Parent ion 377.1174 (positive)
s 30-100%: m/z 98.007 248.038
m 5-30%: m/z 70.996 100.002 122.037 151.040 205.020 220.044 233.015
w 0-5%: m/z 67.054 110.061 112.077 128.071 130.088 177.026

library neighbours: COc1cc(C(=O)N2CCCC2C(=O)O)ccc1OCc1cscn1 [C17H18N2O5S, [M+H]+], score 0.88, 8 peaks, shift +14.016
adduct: [M+H]+
candidate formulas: C18H20N2O5S (+2.2 ppm), C11H21FN2O11 (-7.5 ppm), C13H24Cl2F2N4S (+9.2 ppm); 135 CHNOPSFCl formulas within 10 ppm
formula: C18H20N2O5S
fragments: 248.038 C12H10NO3S+, 151.040 C8H7O3+, 98.007 C4H4NS+
smiles: c1(OCc2cscn2)ccc(C(=O)N2CCC(C(=O)O)CC2)cc1OC
instrument: Bruker timsTOF Pro 2
collision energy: 40 eV
ccs: 195.2
